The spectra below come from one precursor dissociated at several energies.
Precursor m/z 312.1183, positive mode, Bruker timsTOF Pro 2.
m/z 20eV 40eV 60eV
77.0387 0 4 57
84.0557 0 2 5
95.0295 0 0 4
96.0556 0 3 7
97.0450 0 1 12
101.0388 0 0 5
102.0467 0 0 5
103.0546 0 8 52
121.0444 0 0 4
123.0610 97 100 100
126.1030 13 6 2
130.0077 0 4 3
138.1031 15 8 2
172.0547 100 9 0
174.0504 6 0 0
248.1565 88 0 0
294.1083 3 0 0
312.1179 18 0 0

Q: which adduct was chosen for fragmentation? [M+H]+
Which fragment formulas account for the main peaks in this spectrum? 126.1030 C6H12N3+; 123.0610 C8H8F+; 103.0546 C8H7+; 97.0450 C6H6F+; 77.0387 C6H5+
What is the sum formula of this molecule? C14H18FN3O2S
Structural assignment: CCCc1cc(NS(=O)(=O)Cc2ccc(C)c(F)c2)n[nH]1
